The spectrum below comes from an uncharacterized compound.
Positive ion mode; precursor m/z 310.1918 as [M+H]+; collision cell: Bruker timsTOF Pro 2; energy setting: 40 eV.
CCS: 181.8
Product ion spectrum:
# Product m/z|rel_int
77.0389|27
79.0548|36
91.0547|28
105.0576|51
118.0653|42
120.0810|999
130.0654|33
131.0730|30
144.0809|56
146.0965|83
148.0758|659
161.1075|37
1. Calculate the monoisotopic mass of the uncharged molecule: 309.1841
2. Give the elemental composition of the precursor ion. C19H24N3O+
3. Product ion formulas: 148.0758 C9H10NO+; 146.0965 C10H12N+; 144.0809 C10H10N+; 120.0810 C8H10N+; 105.0576 C7H7N+
4. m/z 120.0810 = C8H10N+
5. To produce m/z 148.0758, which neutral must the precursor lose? C10H14N2
6. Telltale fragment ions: 77.0389 = phenyl
7. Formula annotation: C19H23N3O
8. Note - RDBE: 10
9. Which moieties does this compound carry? amide, aniline nitrogen, benzene ring, pyridine, piperidine
10. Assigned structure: CN(C)c1cccc(C(=O)N2CCC(c3ccncc3)CC2)c1
